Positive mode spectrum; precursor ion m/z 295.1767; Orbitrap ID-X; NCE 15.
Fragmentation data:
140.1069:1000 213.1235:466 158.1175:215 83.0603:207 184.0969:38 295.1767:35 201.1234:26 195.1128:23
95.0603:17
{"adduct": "[M+H]+", "formula": "C14H22N4O3", "smiles": "Cc1[nH]ncc1CNC(=O)N1CCCCC1CCC(=O)O"}
